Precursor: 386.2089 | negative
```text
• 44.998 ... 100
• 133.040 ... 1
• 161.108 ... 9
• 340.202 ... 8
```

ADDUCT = [M+HCOO]-
NEUTRAL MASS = 341.2103
CANDIDATE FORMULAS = C20H27N3O2 (+1.1 ppm), C14H33Cl2N5 (-1.8 ppm), C10H25F2N9O2 (+2.3 ppm), C15H27F4N3O (+4.9 ppm); 15 CHNOPSFCl formulas within 5 ppm
FORMULA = C20H27N3O2
FRAGMENTS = 340.202 C20H26N3O2-, 161.108 C10H13N2-
NEUTRAL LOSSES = CH2O2 (formic acid from the adduct) to 340.202
SMILES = O=C(Nc1ccccc1N1CCCC1)NC1C2CCOC2C12CCC2
INSTRUMENT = Orbitrap ID-X
COLLISION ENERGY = NCE 20
